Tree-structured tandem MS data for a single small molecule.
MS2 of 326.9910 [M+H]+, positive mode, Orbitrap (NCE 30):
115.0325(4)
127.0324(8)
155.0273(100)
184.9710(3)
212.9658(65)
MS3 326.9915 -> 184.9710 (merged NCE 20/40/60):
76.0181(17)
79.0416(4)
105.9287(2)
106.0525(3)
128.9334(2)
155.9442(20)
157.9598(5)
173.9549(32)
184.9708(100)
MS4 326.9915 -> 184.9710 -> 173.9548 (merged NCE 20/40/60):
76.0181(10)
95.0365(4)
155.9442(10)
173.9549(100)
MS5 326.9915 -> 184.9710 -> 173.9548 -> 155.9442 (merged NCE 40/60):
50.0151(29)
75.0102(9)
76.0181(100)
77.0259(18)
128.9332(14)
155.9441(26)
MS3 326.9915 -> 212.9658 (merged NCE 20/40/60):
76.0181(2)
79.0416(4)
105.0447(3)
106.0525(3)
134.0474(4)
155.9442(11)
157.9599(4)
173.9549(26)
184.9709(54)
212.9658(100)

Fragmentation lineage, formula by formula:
C11H12BrN4OS+ -(C5H6N2OS)-> C6H6BrN2+
C11H12BrN4OS+ -(C4H6N2S)-> C7H6BrN2O+
- Candidate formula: C11H11BrN4OS
- Best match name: N-(5-bromopyridin-2-yl)-2-[(1-methyl-1H-imidazol-2-yl)sulfanyl]acetamide
- Top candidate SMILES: Cn1ccnc1SCC(=O)Nc1ccc(Br)cn1
